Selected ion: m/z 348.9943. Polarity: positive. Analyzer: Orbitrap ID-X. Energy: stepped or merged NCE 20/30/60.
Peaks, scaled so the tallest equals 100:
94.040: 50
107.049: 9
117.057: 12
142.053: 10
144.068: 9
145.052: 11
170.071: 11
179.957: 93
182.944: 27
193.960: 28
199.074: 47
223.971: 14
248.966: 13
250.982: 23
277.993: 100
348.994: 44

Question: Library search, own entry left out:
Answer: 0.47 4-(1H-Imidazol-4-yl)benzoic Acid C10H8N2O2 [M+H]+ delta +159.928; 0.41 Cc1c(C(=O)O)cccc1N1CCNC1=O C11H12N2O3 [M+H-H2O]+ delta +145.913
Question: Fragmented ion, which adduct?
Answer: [M+H]+
Question: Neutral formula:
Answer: C13H9BrN4O3
Question: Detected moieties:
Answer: imide, urea, benzene ring, aryl bromide
Question: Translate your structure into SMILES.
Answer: O=C1CN(N=Cc2ncc(-c3ccc(Br)cc3)o2)C(=O)N1
Question: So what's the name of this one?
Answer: Azumolene
